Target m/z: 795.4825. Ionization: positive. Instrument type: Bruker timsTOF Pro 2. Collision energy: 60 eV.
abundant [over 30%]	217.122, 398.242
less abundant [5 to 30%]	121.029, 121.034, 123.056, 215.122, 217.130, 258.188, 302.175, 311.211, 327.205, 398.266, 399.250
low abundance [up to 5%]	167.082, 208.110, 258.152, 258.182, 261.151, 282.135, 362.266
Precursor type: [2M+H]+. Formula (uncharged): C23H31N3O3. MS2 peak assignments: 398.242 C23H32N3O3+, 302.175 C18H24NO3+, 217.122 C14H17O2+, 123.056 C6H7N2O+, 121.029 C7H5O2+. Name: 4-[4-(cyclohexylmethoxy)benzoyl]-2-(1-ethyl-1H-pyrazol-4-yl)morpholine. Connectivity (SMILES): CCn1cc(C2CN(C(=O)c3ccc(OCC4CCCCC4)cc3)CCO2)cn1.
